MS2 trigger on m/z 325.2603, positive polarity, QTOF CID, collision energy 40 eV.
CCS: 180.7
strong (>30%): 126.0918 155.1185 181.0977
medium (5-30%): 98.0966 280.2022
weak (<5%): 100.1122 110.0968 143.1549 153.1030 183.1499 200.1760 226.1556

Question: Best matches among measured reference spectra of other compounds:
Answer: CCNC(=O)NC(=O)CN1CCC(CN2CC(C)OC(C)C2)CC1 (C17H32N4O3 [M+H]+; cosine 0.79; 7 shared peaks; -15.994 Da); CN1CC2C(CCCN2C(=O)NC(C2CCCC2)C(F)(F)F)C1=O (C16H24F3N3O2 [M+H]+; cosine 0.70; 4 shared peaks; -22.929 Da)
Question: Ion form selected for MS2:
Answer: [M+H]+
Question: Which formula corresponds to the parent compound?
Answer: C17H32N4O2
Question: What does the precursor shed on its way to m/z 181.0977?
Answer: C8H20N2
Question: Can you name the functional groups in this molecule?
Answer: amide, tertiary amine, urea, piperidine
Question: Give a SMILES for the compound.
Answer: CN(C)CC1CCCCN1C(=O)CNC(=O)NC1CCCCC1
Question: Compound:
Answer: 1-cyclohexyl-3-(2-{2-[(dimethylamino)methyl]piperidin-1-yl}-2-oxoethyl)urea
